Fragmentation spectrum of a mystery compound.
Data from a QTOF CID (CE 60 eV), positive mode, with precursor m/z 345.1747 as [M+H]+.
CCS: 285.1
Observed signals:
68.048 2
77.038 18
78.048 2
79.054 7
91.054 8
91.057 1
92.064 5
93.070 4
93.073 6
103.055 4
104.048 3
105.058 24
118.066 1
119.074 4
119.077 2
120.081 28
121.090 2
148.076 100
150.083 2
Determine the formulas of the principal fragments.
148.076 C9H10NO+; 120.081 C8H10N+; 105.058 C7H7N+
Propose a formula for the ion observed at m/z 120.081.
C8H10N+
m/z 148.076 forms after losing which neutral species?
C9H15N3S
What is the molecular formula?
C18H24N4OS
Substructure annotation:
amide, tertiary amine, aniline nitrogen, benzene ring, piperazine, thiazole
Tentative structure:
Cc1ncc(CN2CCN(C(=O)c3ccc(N(C)C)cc3)CC2)s1
